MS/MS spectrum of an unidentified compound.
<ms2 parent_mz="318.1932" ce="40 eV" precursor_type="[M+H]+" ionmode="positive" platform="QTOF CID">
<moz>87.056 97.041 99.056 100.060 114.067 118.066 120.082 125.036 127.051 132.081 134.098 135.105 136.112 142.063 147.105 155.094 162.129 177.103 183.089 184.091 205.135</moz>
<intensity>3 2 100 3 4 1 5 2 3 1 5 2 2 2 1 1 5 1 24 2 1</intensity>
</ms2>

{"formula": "C16H23N5O2", "smiles": "CCN(CCNC(=O)NCc1nc(C)no1)c1ccccc1C"}
